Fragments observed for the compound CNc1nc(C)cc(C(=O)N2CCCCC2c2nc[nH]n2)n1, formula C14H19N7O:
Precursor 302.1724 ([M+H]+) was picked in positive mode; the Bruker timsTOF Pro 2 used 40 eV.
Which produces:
LARGE (30-100%): 122.072 [C6H8N3+], 95.061 [C5H7N2+]
MEDIUM (5-30%): 136.087 [C7H10N3+], 81.046 [C4H5N2+], 84.081 [C5H10N+], 233.141 [C12H17N4O+]
SMALL (0-5%): 108.056 [C5H6N3+], 124.087 [C6H10N3+], 229.109, 151.098 [C7H11N4+], 246.136, 150.067 [C7H8N3O+]
